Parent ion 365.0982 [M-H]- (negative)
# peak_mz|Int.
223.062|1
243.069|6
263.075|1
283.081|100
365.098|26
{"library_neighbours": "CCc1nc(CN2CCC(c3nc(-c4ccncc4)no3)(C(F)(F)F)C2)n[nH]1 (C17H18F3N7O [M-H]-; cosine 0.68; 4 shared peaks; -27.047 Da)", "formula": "C15H13F3N6O2", "smiles": "FC(F)(F)C1(c2nc(-c3ccccn3)no2)CCN(Cc2cnon2)C1", "name": "2-(5-{1-[(1,2,5-oxadiazol-3-yl)methyl]-3-(trifluoromethyl)pyrrolidin-3-yl}-1,2,4-oxadiazol-3-yl)pyridine", "instrument": "Bruker timsTOF Pro 2", "collision_energy": "20 eV", "ccs": "176.7"}
